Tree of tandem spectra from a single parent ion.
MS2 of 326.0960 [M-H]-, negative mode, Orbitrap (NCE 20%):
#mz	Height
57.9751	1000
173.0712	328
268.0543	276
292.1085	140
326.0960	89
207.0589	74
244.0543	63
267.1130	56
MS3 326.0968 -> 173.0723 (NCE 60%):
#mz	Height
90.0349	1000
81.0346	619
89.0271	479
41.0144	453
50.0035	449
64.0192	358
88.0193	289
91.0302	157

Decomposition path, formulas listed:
C17H16N3O2S- -(C7H7NOS)-> C10H9N2O-
- Which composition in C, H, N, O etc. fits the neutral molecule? C17H17N3O2S
- Output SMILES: CC1=C(C(=O)Nc2ccccc2)C(c2ccc(C)o2)NC(=S)N1
